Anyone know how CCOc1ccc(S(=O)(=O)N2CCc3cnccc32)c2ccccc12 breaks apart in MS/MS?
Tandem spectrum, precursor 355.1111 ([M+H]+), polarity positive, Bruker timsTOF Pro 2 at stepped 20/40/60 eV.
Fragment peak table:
# big peaks, 30-100%
355.113 [C19H19N2O3S+] 119.061 [C7H7N2+]
# mid-size peaks, 5-30%
93.058 [C6H7N+] 159.044 143.050 [C10H7O+] 171.081 [C12H11O+]
CCS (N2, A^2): 184.4
